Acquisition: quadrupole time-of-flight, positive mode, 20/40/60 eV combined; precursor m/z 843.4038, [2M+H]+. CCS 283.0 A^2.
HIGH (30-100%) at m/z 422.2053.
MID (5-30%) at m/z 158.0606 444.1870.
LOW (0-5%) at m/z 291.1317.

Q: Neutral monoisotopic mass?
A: 421.1977
Q: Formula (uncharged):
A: C22H26F3N3O2
Q: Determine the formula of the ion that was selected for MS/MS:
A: C44H53F6N6O4+
Q: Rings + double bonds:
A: 10
Q: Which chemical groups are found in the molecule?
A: amide; benzene ring; indole; piperidine; trifluoromethyl
Q: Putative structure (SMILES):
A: Cn1ccc2cc(C(=O)N3CCC(C4CCCN(C(=O)C(F)(F)F)C4)CC3)ccc21
Q: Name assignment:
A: 2,2,2-trifluoro-1-[1'-(1-methyl-1H-indole-5-carbonyl)-[3,4'-bipiperidin]-1-yl]ethan-1-one
